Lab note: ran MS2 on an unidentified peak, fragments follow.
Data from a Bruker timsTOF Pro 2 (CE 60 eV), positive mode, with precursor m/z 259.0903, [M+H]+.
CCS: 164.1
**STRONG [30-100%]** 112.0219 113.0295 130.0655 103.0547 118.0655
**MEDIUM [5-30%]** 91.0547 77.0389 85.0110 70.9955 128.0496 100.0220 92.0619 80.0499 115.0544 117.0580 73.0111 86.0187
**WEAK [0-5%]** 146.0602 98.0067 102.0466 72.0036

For [M+H]+ the neutral molecule weighs 259.0903 - 1.0073 = 258.0830.
The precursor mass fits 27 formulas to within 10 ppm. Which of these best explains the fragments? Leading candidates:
C14H14N2OS +1.3 ppm, 94%
C11H15FN2O2S -3.1 ppm, 90%
C9H14F4N2S +6.4 ppm, 51%
C7H11FN8S +7.3 ppm, 85%
Most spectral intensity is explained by C14H14N2OS; it sits at +1.3 ppm with RDBE 9.
Formulas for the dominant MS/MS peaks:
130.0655 C9H8N+, loss of C5H7NOS
128.0496 C9H6N+, loss of C5H9NOS
118.0655 C8H8N+, loss of C6H7NOS
113.0295 C5H7NS+, loss of C9H8NO
112.0219 C5H6NS+, loss of C9H9NO
103.0547 C8H7+, loss of C6H8N2OS
100.0220 C4H6NS+, loss of C10H9NO
91.0547 C7H7+, loss of C7H8N2OS; benzyl/tropylium
77.0389 C6H5+, loss of C8H10N2OS; phenyl
Observed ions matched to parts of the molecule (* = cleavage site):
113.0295 *Cc1scnc1C
112.0219 *Cc1scnc1C
103.0547 *C1Cc2ccccc21
100.0220 *c1scnc1C
The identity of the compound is Cc1ncsc1CNC(=O)C1Cc2ccccc21, formula C14H14N2OS.
